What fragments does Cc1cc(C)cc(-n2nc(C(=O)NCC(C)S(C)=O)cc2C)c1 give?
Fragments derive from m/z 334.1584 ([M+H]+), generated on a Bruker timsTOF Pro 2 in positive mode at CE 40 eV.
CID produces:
strong (>30%): 213.1028 [C13H13N2O+]
medium (5-30%): 170.0841 [C11H10N2+] 212.1187 [C13H14N3+]
CCS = 187.8
